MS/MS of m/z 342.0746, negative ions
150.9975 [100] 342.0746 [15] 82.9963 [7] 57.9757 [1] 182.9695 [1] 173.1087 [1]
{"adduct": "[M-H]-", "neutral_mass": "343.0813", "candidate_formulas": "C11H16F3N3O4S (+1.5 ppm), C17H17N3OS2 (+1.7 ppm), C14H10FN7O3 (-3.0 ppm); 43 CHNOPSFCl formulas within 5 ppm", "formula": "C17H17N3OS2", "precursor_ion": "C17H16N3OS2-", "groups": "amide, benzene ring, thiophene", "smiles": "CC(C)(C)c1ccc(-c2nnc(NC(=O)c3cccs3)s2)cc1", "instrument": "Orbitrap ID-X", "collision_energy": "NCE 45%"}
